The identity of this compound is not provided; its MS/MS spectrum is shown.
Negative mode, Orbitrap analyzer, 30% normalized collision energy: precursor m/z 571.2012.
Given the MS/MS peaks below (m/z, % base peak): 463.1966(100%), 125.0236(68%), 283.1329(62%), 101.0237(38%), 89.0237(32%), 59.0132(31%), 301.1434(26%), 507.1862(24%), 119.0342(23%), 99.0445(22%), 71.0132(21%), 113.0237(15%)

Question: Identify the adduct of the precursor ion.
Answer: [M-H]-
Question: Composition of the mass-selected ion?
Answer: C26H35O14-
Question: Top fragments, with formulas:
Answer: 463.1966 C24H31O9-; 283.1329 C18H19O3-; 125.0236 C6H5O3-
Question: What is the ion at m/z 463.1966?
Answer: C24H31O9-
Question: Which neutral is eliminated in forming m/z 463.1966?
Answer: C2H4O5
Question: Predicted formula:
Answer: C26H36O14
Question: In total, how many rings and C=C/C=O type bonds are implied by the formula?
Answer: 9
Question: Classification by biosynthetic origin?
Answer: Terpenoids; Triterpenoids; Quassinoids
Question: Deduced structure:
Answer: C=C1C(O)C2(O)OCC34C(CC5C(C)=CC(OC6OC(CO)C(O)C(O)C6O)C(O)C5(C)C23)OC(=O)C(O)C14O
Question: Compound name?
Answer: Eurycomanol 2-O-
